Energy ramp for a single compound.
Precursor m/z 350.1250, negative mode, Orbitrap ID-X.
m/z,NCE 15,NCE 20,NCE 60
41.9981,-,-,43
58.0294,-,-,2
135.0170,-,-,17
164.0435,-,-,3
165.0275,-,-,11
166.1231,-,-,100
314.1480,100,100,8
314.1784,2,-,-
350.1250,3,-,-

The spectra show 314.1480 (C15H19F3N3O-) as the strongest signal at low energy, with 166.1231 (C10H16NO-) taking its place at high energy.
1. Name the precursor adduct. [M+Cl]-
2. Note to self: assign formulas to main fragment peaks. 314.1480 C15H19F3N3O-, 166.1231 C10H16NO-, 135.0170 C4H2F3N2-, 41.9981 CNO-
3. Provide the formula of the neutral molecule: C15H20F3N3O
4. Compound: 2-cyclohexyl-N-{[4-(trifluoromethyl)-1H-imidazol-2-yl]methyl}cyclopropane-1-carboxamide
5. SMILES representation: FC(F)(F)c1cnc(CNC(=O)C2CC2C2CCCCC2)[nH]1
